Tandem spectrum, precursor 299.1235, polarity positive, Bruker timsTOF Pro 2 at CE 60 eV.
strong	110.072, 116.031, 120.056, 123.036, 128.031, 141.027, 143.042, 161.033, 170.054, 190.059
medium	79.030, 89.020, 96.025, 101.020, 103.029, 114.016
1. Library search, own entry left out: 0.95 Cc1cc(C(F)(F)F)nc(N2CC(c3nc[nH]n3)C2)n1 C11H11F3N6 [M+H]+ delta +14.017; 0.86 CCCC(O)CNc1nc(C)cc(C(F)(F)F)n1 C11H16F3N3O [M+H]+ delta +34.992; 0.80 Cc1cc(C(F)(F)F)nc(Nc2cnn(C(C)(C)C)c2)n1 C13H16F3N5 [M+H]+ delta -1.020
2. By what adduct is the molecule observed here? [M+H]+
3. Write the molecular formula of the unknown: C12H13F3N6
4. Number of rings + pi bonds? 8
5. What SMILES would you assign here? Cc1cc(C(F)(F)F)nc(N2CC(c3n[nH]c(C)n3)C2)n1
